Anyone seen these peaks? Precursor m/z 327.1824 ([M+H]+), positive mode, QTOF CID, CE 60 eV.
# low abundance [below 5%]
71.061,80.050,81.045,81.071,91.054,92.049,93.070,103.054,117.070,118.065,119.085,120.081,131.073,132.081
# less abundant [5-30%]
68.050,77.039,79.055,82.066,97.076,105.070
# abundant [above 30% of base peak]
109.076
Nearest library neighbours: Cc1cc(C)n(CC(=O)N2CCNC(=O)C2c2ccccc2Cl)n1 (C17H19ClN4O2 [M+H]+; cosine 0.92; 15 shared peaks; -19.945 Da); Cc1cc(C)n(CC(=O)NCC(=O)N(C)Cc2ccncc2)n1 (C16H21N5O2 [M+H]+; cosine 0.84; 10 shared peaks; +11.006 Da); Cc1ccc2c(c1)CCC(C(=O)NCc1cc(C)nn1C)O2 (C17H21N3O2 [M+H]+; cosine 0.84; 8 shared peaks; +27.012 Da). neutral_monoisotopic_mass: 326.1743. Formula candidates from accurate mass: C9H24FN8O2P (+2.3 ppm), C18H22N4O2 (+2.6 ppm), C13H20F2N8 (-8.5 ppm), C12H27ClN4O4 (+9.3 ppm), C23H22N2 (-9.7 ppm); 33 CHNOPSFCl formulas within 10 ppm. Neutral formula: C18H22N4O2. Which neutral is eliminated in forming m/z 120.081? C10H13N3O2. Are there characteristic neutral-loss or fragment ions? 91.054 = benzyl/tropylium; 77.039 = phenyl. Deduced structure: Cc1cccc(C2C(=O)NCCN2C(=O)Cn2nc(C)cc2C)c1.
